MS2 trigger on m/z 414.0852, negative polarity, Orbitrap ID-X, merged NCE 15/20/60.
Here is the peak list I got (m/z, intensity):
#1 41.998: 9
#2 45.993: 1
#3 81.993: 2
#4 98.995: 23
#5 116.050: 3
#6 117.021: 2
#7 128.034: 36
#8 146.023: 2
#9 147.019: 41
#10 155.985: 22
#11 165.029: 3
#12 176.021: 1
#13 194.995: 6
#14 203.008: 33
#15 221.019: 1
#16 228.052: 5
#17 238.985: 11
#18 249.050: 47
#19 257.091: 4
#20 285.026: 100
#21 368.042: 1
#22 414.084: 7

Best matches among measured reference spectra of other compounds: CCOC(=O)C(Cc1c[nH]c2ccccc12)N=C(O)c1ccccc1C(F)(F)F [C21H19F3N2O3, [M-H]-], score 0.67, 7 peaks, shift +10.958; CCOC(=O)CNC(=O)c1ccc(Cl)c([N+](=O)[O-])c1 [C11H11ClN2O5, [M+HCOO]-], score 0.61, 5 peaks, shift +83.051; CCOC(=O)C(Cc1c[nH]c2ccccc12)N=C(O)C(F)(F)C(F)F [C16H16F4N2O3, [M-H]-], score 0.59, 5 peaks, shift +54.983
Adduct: [M-H]-
Empirical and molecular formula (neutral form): C20H18ClN3O5
Peak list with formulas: 285.026 C11H10ClN2O5-; 249.050 C11H9N2O5-; 238.985 C9H4ClN2O4-; 203.008 C9H3N2O4-; 155.985 C6H3ClNO2-; 147.019 C7H3N2O2-; 128.034 C5H6NO3-; 41.998 CNO-
What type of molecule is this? Benzenoids > Benzene and substituted derivatives > Benzoic acids and derivatives
What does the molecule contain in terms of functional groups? ester; amide; nitro; benzene ring; indole; aryl chloride
SMILES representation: c1cc(C(=O)NC(Cc2c[nH]c3ccccc23)C(=O)OCC)c(Cl)cc1[N+](=O)[O-]
